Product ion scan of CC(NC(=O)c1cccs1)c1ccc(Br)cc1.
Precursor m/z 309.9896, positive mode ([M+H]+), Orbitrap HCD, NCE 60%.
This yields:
# S [> 30 %]
104.0618 [C8H8+]
# M [5–30 %]
85.0104 [C4H5S+] 103.0540 [C8H7+] 110.9896 [C5H3OS+] 128.0162 [C5H6NOS+] 182.9803 [C8H8Br+]
# W [≤ 5 %]
44.0130 [CH2NO+] 78.0462 [C6H6+]
